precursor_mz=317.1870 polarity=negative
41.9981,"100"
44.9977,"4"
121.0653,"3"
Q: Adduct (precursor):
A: [M-H]-
Q: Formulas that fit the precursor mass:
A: C18H26N2O3 (-0.2 ppm), C16H28F2N2S (+0.5 ppm), C11H26N8OS (-2.4 ppm), C12H27N6O2P (+3.0 ppm), C13H26F4N2O2 (+3.9 ppm); 9 CHNOPSFCl formulas within 5 ppm
Q: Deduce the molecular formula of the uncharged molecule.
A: C18H26N2O3
Q: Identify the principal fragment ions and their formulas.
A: 41.9981 CNO-
Q: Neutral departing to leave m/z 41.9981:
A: C17H25NO2
Q: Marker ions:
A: 41.9981 = cyanate
Q: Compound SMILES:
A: Cc1cc(CCNC(=O)N2CCC3(CCOC3)C2)cc(C)c1O
Q: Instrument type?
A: Orbitrap ID-X
Q: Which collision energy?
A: 60% (normalized)
